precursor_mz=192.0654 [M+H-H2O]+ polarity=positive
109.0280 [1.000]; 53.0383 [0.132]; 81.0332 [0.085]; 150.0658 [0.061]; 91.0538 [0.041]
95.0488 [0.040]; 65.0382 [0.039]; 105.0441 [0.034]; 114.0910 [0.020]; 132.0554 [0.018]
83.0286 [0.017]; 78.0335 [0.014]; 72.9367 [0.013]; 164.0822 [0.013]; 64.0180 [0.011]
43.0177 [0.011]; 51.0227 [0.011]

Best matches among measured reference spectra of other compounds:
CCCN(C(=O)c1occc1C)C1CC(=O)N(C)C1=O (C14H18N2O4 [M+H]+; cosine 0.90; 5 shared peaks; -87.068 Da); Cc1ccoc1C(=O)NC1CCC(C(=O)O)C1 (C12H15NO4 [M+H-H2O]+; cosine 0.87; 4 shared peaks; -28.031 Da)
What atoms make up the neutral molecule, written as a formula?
C10H11NO4
Assign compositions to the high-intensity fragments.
109.0280 C6H5O2+, 81.0332 C5H5O+, 65.0382 C5H5+, 53.0383 C4H5+
MS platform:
Orbitrap ID-X
Collision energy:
60% (normalized)
